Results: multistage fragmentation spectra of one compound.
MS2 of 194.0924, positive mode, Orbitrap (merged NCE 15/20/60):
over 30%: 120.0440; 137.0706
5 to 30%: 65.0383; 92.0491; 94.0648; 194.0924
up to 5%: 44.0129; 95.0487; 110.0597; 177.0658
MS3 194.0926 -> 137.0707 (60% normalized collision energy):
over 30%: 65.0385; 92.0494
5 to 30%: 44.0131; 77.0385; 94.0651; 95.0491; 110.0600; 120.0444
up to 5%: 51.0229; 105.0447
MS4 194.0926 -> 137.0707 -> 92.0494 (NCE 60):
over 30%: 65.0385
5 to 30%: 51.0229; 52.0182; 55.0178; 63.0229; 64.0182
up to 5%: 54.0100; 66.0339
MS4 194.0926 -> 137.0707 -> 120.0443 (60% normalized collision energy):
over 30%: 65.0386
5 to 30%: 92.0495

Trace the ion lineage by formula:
C9H12N3O2+ -(C2H3NO)-> C7H9N2O+ -(CH3NO)-> C6H6N+
C9H12N3O2+ -(C2H3NO)-> C7H9N2O+ -(H3N)-> C7H6NO+
{"adduct": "[M+H]+", "formula": "C9H11N3O2", "smiles": "NCC(=O)Nc1ccc(C(N)=O)cc1", "name": "4-(2-aminoacetamido)benzamide"}
